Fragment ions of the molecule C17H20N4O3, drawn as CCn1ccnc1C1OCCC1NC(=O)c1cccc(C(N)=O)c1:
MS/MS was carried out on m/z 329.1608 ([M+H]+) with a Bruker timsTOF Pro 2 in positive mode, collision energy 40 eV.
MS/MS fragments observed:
strong (>30%): 148.040 [C8H6NO2+]
medium (5-30%): 165.104 [C9H13N2O+] 120.045 [C7H6NO+] 311.151 [C17H19N4O2+] 258.125 [C14H16N3O2+] 137.072 [C7H9N2O+] 137.108 [C8H13N2+] 92.050 [C6H6N+] 293.141 [C17H17N4O+] 164.119 [C9H14N3+] 162.103 [C9H12N3+] 103.019 [C7H3O+]
CCS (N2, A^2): 181.9
